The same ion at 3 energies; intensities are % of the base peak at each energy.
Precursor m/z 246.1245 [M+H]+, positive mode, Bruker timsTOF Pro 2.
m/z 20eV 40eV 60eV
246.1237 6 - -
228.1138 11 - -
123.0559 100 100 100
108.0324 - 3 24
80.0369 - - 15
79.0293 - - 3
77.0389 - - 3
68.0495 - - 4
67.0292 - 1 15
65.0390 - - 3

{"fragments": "228.1138 C13H14N3O+; 123.0559 C6H7N2O+; 108.0324 C5H4N2O+; 80.0369 C4H4N2+; 67.0292 C3H3N2+", "formula": "C13H15N3O2", "smiles": "CCc1cc(C(=O)Nc2ccccc2OC)[nH]n1"}
